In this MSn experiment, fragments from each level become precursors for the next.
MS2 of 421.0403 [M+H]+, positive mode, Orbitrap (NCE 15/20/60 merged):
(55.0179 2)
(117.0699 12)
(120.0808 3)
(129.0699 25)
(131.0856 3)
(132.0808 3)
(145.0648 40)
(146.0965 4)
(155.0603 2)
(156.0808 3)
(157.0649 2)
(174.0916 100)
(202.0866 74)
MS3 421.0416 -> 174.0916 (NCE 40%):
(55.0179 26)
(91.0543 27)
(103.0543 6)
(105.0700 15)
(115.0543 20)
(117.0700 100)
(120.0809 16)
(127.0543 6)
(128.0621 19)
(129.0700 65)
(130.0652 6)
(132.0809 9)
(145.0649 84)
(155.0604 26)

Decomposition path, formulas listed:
C18H18IN2O2+ -(C7H6INO)-> C11H12NO+
1. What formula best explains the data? C18H17IN2O2
2. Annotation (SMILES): O=C(CN1CC(c2ccccc2)CC1=O)Nc1ccccc1I
3. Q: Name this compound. N-(2-iodophenyl)-2-(2-oxo-4-phenyl-1-pyrrolidinyl)acetamide
